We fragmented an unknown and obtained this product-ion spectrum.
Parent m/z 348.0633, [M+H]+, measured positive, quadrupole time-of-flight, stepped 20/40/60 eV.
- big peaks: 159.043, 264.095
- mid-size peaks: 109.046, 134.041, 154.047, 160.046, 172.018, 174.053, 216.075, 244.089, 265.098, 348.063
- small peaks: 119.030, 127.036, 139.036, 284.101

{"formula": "C13H12F3N3O3S", "smiles": "O=S(=O)(Cc1ccccc1C(F)(F)F)Nc1noc(C2CC2)n1"}
